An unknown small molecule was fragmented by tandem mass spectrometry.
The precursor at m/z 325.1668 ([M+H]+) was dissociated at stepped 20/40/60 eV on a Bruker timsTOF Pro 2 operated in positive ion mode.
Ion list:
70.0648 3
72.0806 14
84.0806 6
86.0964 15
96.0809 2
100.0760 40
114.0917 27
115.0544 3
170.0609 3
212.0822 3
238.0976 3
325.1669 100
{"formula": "C18H20N4O2", "smiles": "CC1CN(C)CC(c2nnc(-c3ccc(C4(C#N)CC4)cc3)o2)O1"}
